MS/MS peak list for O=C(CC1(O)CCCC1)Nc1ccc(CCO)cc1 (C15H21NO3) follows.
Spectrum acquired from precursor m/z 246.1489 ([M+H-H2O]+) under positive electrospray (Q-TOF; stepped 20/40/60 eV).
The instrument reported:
Dominant [30-100%]: 77.039 83.086 106.066 120.081 164.071 228.139 246.150. Intermediate [5-30%]: 136.076.
